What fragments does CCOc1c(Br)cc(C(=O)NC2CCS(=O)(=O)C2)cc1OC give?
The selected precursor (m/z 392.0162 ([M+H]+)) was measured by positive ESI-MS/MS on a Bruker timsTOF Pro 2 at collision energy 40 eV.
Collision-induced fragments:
[230.948|1000, 228.950|794 "C8H6BrO3+", 202.950|99, 200.959|84, 94.042|80, 258.979|60, 256.982|46 "C10H10BrO3+", 200.954|35 "C7H6BrO2+", 172.959|23 "C6H6BrO+", 258.970|23, 201.954|21]
